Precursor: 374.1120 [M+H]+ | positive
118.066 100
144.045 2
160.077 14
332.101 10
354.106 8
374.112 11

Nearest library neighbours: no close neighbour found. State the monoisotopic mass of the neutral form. 373.1038. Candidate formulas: C8H19F4N5O5S (+1.1 ppm), C19H14F3N3O2 (+2.4 ppm), C13H16FN5O7 (+3.6 ppm), C16H18ClF6N (+4.1 ppm), C15H23Cl2F2NO3 (+6.5 ppm); 119 CHNOPSFCl formulas within 10 ppm. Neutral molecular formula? C19H14F3N3O2. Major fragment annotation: 354.106 C19H14F2N3O2+; 332.101 C17H13F3N3O+. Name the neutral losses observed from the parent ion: FH (hydrogen fluoride) to 354.106, C2H2O (ketene) to 332.101. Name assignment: 1-[(2S)-2-{3-[difluoro(4-fluorophenyl)methyl]-1,2,4-oxadiazol-5-yl}-2,3-dihydro-1H-indol-1-yl]ethan-1-one. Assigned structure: CC(=O)N1c2ccccc2CC1c1nc(C(F)(F)c2ccc(F)cc2)no1. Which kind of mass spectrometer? Bruker timsTOF Pro 2. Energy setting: 20 eV. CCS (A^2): 183.2.
